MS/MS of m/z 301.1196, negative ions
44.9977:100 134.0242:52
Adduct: [M+HCOO]-
Formula: C15H16N2O2
Groups: amide, benzene ring, pyridine
Smiles: CCC(=O)Nc1cccc(OCc2cccnc2)c1
Instrument: Orbitrap ID-X
Collision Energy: NCE 60%
